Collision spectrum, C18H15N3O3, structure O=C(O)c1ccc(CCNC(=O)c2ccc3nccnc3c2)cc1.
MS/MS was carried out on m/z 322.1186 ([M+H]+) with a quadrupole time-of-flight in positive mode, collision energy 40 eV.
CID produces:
77.0397; I=5 (C6H5+) / 79.0553; I=2 (C6H7+) / 103.0551; I=30 (C8H7+) /
105.0707; I=10 (C8H9+) / 129.0456; I=7 (C8H5N2+) / 130.0532; I=6 (C8H6N2+) /
131.0498; I=100 (C9H7O+) / 149.0605; I=2 (C9H9O2+) / 157.0411; I=17 (C9H5N2O+) /
174.0673; I=2 (C9H8N3O+)
CCS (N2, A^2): 167.7
